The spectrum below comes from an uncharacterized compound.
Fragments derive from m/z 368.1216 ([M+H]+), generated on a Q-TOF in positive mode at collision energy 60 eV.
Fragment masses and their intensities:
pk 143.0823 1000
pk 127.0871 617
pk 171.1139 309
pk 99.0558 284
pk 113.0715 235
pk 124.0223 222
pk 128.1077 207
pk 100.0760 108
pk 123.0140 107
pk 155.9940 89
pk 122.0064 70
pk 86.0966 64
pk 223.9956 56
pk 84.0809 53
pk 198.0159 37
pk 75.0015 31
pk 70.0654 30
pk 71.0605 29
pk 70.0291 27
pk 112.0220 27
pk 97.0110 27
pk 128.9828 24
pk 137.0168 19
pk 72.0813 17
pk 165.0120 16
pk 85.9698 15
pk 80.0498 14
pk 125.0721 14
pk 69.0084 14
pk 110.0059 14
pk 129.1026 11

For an [M+H]+ ion, the uncharged species has mass 368.1216 - 1.0073 = 367.1143 Da.
With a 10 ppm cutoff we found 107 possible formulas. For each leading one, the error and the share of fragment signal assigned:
C8H18F4N7O3P -0.4 ppm, 100%
C15H21N5O2S2 +1.8 ppm, 100%
C14H23ClFN3O3S +2.9 ppm, 100%
C13H23FN3O4PS +3.4 ppm, 100%
Tie-break: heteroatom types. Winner C15H21N5O2S2 (+1.8 ppm, RDBE 8); runner-up C8H18F4N7O3P needs more element kinds.
Working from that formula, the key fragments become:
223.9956 C8H6N3OS2+, loss of C7H16N2O
171.1139 C8H15N2O2+, loss of C7H7N3S2
143.0823 C6H11N2O2+, loss of C9H11N3S2
128.1077 C7H14NO+, loss of C8H8N4OS2
127.0871 C6H11N2O+, loss of C9H11N3OS2
113.0715 C5H9N2O+, loss of C10H13N3OS2
100.0760 C5H10NO+, loss of C10H12N4OS2
99.0558 C4H7N2O+, loss of C11H15N3OS2
86.0966 C5H12N+, loss of C10H10N4O2S2
Substructures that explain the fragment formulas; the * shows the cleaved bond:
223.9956 *C(=O)Nc1nc(-c2sccc2C)ns1
171.1139 *C(=O)NCCN1CCCOCC1
128.1077 *CCN1CCCOCC1
100.0760 *N1CCCOCC1
What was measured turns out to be Cc1ccsc1-c1nsc(NC(=O)NCCN2CCCOCC2)n1, i.e. C15H21N5O2S2.
